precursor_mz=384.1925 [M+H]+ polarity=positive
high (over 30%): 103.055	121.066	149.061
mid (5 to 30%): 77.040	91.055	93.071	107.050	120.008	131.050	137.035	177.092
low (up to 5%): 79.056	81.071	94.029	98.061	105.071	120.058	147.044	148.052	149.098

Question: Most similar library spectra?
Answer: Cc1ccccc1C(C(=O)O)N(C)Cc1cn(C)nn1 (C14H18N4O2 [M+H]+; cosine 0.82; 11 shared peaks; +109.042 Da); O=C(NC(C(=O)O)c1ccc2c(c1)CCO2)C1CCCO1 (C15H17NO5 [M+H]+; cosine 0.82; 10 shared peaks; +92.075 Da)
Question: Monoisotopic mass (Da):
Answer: 383.1845
Question: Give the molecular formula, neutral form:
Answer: C21H25N3O4
Question: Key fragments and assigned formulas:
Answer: 177.092 C11H13O2+; 149.061 C9H9O2+; 131.050 C9H7O+; 121.066 C8H9O+; 103.055 C8H7+; 93.071 C7H9+; 91.055 C7H7+; 77.040 C6H5+
Question: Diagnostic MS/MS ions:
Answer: 91.055 = benzyl/tropylium; 77.040 = phenyl
Question: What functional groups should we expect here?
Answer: amide, benzene ring, pyrrolidine
Question: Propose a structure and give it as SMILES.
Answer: CCOc1ccc2c(c1)C(NC(=O)c1c[nH]c(C(=O)N3CCCC3)c1)CCO2
Question: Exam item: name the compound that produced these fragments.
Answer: N-(6-ethoxy-3,4-dihydro-2H-1-benzopyran-4-yl)-5-(pyrrolidine-1-carbonyl)-1H-pyrrole-3-carboxamide
Question: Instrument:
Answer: Bruker timsTOF Pro 2
Question: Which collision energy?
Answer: 60 eV
Question: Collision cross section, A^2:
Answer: 202.7
